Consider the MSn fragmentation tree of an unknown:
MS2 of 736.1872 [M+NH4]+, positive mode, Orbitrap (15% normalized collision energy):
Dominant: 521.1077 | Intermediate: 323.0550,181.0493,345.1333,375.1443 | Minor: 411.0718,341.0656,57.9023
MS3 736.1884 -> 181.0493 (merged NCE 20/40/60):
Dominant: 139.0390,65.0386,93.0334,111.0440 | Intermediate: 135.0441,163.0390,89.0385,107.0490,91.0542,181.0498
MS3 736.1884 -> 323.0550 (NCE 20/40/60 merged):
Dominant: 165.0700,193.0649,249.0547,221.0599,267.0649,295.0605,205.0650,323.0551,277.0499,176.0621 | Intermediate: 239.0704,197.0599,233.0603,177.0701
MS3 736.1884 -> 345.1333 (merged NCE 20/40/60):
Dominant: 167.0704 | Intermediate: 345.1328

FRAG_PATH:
C36H34NO16+ -(C27H25NO12)-> C9H9O4+
C36H34NO16+ -(C18H23NO10)-> C18H11O6+
Formula: C36H30O16
Class: Phenylpropanoids and polyketides / 2-arylbenzofuran flavonoids
Smiles: O=C(C=Cc1ccc(O)c2c1C(C(=O)OC(Cc1ccc(O)c(O)c1)C(=O)O)C(c1ccc(O)c(O)c1)O2)OC(Cc1ccc(O)c(O)c1)C(=O)O
Name: Salvianolic acid B
